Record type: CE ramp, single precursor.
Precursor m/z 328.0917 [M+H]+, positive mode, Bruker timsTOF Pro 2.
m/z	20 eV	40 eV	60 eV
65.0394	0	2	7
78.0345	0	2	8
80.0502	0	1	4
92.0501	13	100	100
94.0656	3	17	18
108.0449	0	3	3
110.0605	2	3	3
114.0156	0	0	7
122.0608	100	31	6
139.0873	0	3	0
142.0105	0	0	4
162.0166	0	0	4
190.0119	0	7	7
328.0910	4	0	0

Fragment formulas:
94.0656 C6H8N+
Proposed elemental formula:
C14H12F3N3O3
Resolved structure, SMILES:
COc1ncccc1CNC(=O)c1ccc(C(F)(F)F)[nH]c1=O
